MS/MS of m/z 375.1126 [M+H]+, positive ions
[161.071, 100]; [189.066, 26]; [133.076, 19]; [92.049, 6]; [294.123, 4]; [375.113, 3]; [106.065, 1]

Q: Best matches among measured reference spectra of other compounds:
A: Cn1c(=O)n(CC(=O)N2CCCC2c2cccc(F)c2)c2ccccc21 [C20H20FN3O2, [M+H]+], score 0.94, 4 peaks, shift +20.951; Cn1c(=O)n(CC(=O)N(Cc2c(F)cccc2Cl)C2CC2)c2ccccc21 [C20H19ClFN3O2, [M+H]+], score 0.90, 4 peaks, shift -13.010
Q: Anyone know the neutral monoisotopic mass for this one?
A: 374.1049
Q: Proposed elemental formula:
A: C17H18N4O4S
Q: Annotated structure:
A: Cn1c(=O)n(CC(=O)Nc2ccc(CS(N)(=O)=O)cc2)c2ccccc21
Q: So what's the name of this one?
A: 2-(3-methyl-2-oxo-2,3-dihydro-1H-1,3-benzodiazol-1-yl)-N-[4-(sulfamoylmethyl)phenyl]acetamide
Q: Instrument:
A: Bruker timsTOF Pro 2
Q: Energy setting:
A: stepped 20/40/60 eV
Q: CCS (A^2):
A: 180.6
